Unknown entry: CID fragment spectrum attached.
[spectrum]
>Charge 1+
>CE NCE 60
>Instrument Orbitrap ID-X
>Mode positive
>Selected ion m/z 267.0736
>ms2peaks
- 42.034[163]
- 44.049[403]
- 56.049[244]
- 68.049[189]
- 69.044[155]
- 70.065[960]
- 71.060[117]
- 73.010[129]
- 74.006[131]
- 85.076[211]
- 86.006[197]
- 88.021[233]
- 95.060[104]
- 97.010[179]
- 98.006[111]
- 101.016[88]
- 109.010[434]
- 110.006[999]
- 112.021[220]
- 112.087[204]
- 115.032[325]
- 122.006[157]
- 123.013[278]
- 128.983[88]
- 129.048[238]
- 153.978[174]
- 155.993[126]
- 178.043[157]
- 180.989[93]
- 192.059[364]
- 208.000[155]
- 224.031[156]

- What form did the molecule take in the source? [M+H]+
- Monoisotopic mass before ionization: 266.0660
- Which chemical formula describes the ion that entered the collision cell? C11H15N4S2+
- Write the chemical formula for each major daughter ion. 192.059 C9H10N3S+, 123.013 C6H5NS+, 115.032 C4H7N2S+, 110.006 C5H4NS+, 109.010 C6H5S+, 70.065 C4H8N+, 56.049 C3H6N+, 44.049 C2H6N+
- How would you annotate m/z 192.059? C9H10N3S+
- Which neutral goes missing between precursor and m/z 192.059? C2H5NS
- Based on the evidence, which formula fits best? C11H14N4S2
- IHD? 7
- Functional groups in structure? secondary amine, thioether, piperazine, thiophene
- Any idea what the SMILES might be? c1csc(C2=NN=C(N3CCNCC3)SC2)c1
- Identify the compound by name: ZERENEX ZXG007313
